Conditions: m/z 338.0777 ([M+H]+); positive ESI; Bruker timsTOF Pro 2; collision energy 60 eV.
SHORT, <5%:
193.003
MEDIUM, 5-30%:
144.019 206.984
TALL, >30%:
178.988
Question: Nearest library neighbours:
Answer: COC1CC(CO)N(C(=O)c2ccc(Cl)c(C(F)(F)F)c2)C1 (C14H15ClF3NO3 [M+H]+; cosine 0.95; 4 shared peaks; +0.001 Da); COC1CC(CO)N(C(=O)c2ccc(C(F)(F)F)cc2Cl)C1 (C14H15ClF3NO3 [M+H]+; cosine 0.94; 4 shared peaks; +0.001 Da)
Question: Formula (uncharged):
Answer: C14H15ClF3NO3
Question: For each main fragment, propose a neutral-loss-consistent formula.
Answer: 178.988 C7H3ClF3+
Question: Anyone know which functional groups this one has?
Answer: amide; alcohol; methoxy; benzene ring; pyrrolidine; trifluoromethyl; aryl chloride
Question: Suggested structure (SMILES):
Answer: COC1CC(CO)N(C(=O)c2cc(Cl)cc(C(F)(F)F)c2)C1
Question: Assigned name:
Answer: [(2S,4S)-1-[3-chloro-5-(trifluoromethyl)benzoyl]-4-methoxypyrrolidin-2-yl]methanol
